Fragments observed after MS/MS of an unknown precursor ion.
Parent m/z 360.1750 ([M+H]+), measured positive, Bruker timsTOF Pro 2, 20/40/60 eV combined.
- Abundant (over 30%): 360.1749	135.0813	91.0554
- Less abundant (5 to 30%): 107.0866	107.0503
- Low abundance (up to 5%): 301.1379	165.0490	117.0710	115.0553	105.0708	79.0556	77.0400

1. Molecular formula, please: C19H25N3O2S
2. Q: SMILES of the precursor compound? CCOc1ccccc1CN1CCC(NC(C)=O)(c2nc(C)cs2)C1
